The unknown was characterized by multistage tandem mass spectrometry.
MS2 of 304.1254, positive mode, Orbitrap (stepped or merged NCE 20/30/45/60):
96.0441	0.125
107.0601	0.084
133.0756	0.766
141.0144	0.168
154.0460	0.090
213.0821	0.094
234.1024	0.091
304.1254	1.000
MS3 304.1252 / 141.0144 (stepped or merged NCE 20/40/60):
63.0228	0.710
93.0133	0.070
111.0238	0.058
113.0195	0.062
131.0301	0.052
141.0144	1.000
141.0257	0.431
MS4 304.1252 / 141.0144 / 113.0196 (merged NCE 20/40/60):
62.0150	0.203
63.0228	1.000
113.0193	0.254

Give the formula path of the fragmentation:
C16H16F2N3O+, minus C9H13N3 gives C7H3F2O+, minus CO gives C6H3F2+
{"adduct": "[M+H]+", "formula": "C16H15F2N3O", "smiles": "c1(F)cccc(F)c1C(=O)N(C)C1CN(c2ccccn2)C1"}
